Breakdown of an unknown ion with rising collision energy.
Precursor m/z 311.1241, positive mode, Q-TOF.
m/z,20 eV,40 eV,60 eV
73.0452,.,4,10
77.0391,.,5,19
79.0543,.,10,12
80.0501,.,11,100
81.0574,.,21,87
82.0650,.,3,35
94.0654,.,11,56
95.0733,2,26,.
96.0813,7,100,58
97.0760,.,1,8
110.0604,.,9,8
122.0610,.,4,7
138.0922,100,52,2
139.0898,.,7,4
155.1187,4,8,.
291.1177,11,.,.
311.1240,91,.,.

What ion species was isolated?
[M+H]+
Write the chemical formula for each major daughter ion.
291.1177 C12H20FN2O3S+, 96.0813 C6H10N+, 95.0733 C6H9N+, 94.0654 C6H8N+, 82.0650 C5H8N+, 81.0574 C5H7N+, 73.0452 C4H6F+
So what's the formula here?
C12H20F2N2O3S
Give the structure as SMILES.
Cc1noc(C)c1CC(C)NS(=O)(=O)CCC(C)(F)F
What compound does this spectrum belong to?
N-[1-(3,5-dimethyl-1,2-oxazol-4-yl)propan-2-yl]-3,3-difluorobutane-1-sulfonamide
